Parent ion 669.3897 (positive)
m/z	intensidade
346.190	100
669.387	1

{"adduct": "[2M+Na]+", "formula": "C20H25N3O", "fragments": "346.190 C20H25N3NaO+", "rdbe": "10", "instrument": "Bruker timsTOF Pro 2", "collision_energy": "20/40/60 eV combined", "ccs": "260.9"}
